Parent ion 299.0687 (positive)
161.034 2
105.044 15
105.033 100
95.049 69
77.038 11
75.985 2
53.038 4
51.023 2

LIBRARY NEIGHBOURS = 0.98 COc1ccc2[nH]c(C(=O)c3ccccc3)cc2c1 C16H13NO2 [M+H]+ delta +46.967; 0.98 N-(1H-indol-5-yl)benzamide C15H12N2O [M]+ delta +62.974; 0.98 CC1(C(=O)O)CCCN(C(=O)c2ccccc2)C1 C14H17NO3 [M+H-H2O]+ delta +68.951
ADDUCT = [M+H]+
FORMULA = C12H14N2O5S
FRAGMENTS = 105.033 C7H5O+, 77.038 C6H5+
SMILES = C(NS(=O)(=O)C1CN(C(=O)c2ccccc2)C1)C(=O)O
INSTRUMENT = Orbitrap ID-X
COLLISION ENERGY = 60% (normalized)
